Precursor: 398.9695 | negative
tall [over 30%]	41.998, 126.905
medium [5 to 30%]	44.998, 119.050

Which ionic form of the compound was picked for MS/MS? [M+HCOO]-
What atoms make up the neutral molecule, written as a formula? C9H11IN2O5
RDBE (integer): 5
Detected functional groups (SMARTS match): alcohol; pyrimidine
Compound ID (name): idoxuridine
SMILES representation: O=c1[nH]c(=O)n(C2CC(O)C(CO)O2)cc1I
Instrument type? Orbitrap ID-X
Collision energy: NCE 60%
